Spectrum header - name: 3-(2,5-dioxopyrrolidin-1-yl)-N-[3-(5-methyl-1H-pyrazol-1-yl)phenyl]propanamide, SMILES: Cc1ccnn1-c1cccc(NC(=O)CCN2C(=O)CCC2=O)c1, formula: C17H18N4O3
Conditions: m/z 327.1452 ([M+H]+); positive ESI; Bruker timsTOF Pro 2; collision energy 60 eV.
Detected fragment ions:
• {84.0445, 61} <C4H6NO+>
• {92.0493, 51} <C6H6N+>
• {100.0392, 43} <C4H6NO2+>
• {106.0651, 81} <C7H8N+>
• {116.0494, 88} <C8H6N+>
• {117.0568, 36}
• {130.0654, 51} <C9H8N+>
• {132.0683, 78} <C8H8N2+>
• {133.0764, 52} <C8H9N2+>
• {157.0759, 61} <C10H9N2+>
• {159.0799, 35}
• {174.1032, 100} <C10H12N3+>
